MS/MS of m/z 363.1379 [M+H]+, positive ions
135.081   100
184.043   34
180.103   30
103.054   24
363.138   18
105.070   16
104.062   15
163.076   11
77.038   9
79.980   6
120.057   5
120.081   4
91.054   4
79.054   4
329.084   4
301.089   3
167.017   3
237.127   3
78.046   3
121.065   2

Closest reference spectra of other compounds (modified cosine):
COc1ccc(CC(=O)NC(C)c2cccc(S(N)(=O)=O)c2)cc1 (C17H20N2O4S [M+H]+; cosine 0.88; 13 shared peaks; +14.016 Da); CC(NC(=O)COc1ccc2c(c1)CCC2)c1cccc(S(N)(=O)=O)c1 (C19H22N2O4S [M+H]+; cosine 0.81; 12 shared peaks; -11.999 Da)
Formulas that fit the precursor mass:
C8H18ClF3N10O (+0.2 ppm), C18H22N2O4S (+1.6 ppm), C15H20F6O3 (-2.9 ppm); 104 CHNOPSFCl formulas within 10 ppm
From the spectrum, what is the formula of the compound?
C18H22N2O4S
Main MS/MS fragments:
184.043 C8H10NO2S+, 180.103 C10H14NO2+, 163.076 C10H11O2+, 135.081 C9H11O+, 105.070 C8H9+, 104.062 C8H8+, 103.054 C8H7+, 77.038 C6H5+
Which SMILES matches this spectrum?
COc1cc(CC(=O)NC(C)c2cccc(S(N)(=O)=O)c2)ccc1C
Name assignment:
2-(3-methoxy-4-methylphenyl)-N-[1-(3-sulfamoylphenyl)ethyl]acetamide
Instrument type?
Bruker timsTOF Pro 2
Collision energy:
20/40/60 eV combined
Collision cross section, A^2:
187.8
